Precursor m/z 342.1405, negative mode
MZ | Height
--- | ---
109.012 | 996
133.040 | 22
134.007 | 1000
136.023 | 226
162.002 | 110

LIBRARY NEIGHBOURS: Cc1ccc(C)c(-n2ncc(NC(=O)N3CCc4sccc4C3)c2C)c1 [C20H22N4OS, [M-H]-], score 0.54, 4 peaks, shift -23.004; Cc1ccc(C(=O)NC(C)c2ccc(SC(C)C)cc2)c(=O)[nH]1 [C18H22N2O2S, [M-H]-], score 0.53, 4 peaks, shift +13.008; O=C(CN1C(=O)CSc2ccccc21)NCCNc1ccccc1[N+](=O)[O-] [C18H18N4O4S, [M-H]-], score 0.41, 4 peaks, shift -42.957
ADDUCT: [M-H]-
CANDIDATE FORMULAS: C18H27Cl2NO (+2.4 ppm), C17H21N5OS (+3.2 ppm), C11H23F2N5O3S (-3.5 ppm), C19H19F2N3O (-5.4 ppm), C18H22N3O2P (+8.2 ppm); 48 CHNOPSFCl formulas within 10 ppm
FORMULA: C17H21N5OS
SMILES: CN(Cc1nnc2n1CCC2)C(=O)NC1CCSc2ccccc21
INSTRUMENT: Bruker timsTOF Pro 2
COLLISION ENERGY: 60 eV
CCS: 179.7
